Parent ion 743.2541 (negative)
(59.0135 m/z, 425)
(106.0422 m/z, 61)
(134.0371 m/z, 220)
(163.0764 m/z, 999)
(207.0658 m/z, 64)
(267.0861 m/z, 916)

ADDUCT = [M-H]-
NEUTRAL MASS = 744.2629
FORMULA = C37H44O16
PRECURSOR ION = C37H43O16-
FRAGMENTS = 267.0861 C13H15O6-; 163.0764 C10H11O2-; 59.0135 C2H3O2-
SMILES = O(C(C)=O)C(C)C(O)(Cc1ccc(O)cc1)C(=O)OC(C)C(O)(Cc1ccc(O)cc1)C(=O)OCc1ccc(OC2OC(CO)C(O)C(O)C2O)cc1
INSTRUMENT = Orbitrap ID-X
COLLISION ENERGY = stepped or merged NCE 20/30/60
